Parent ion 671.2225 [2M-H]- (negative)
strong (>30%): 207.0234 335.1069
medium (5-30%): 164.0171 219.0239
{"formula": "C16H20N2O4S", "fragments": "335.1069 C16H19N2O4S-, 207.0234 C9H7N2O2S-, 164.0171 C8H6NOS-", "rdbe": "8", "smiles": "CC(C)CC(CNC(=O)c1ccc2c(c1)NC(=O)CS2)C(=O)O", "name": "4-methyl-2-{[(3-oxo-3,4-dihydro-2H-1,4-benzothiazin-6-yl)formamido]methyl}pentanoic acid", "instrument": "Bruker timsTOF Pro 2", "collision_energy": "60 eV", "ccs": "243.8"}
